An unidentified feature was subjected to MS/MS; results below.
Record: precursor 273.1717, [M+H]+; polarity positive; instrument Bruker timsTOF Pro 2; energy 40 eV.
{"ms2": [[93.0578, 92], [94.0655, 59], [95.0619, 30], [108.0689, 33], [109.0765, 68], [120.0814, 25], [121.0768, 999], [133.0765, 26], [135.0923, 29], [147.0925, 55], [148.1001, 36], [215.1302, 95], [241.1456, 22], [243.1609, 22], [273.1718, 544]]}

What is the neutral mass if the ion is [M+H]+? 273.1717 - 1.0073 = 272.1644 Da.
Mass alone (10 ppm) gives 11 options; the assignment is C15H20N4O, error +2.6 ppm, RDBE 8.
Fragment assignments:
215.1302 C12H15N4+, loss of C3H6O
148.1001 C9H12N2+, loss of C6H9N2O
147.0925 C9H11N2+, loss of C6H10N2O
121.0768 C7H9N2+, loss of C8H12N2O
109.0765 C6H9N2+, loss of C9H12N2O
94.0655 C6H8N+, loss of C9H13N3O
93.0578 C6H7N+, loss of C9H14N3O
Parts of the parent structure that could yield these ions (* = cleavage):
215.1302 *C(CN(*)c1ccnc(C)c1)c1cnn(C)c1
109.0765 *CC(*)c1cnn(C)c1
94.0655 *c1ccnc(C)c1
93.0578 *c1ccnc(C)c1
Assigned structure Cc1cc(N2CC(CO)C(c3cnn(C)c3)C2)ccn1; molecular formula C15H20N4O.
This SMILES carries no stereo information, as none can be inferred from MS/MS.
